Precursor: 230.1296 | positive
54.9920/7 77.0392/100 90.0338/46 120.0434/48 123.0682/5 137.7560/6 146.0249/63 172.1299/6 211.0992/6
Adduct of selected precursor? [M+H-H2O]+. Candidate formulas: C13H17N3O2 (+3.3 ppm), C11H22NO3P (-3.4 ppm), C12H22ClNO2 (-4.1 ppm), C8H18ClN7 (+6.7 ppm), C8H17F4N3O (+8.6 ppm); 6 CHNOPSFCl formulas within 10 ppm. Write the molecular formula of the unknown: C13H17N3O2. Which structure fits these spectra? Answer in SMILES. NC(=O)c1ccccc1NC(=O)CC1(N)CCC1. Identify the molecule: 2-[2-(1-aminocyclobutyl)acetamido]benzamide. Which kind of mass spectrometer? Bruker timsTOF Pro 2. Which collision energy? 60 eV. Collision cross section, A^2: 151.4.
